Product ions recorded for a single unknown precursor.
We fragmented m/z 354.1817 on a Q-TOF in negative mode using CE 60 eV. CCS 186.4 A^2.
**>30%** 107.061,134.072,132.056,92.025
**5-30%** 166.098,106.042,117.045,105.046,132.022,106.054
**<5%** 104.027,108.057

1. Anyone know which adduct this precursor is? [M-H]-
2. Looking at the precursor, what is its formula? C20H24N3O3-
3. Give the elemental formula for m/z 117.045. C7H5N2-
4. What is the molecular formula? C20H25N3O3
5. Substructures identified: amide, methoxy, benzene ring, pyrrolidine, imidazole
6. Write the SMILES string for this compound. CC=CCOc1cccc(CC(=O)N2CC(OC)CC2c2ncc[nH]2)c1
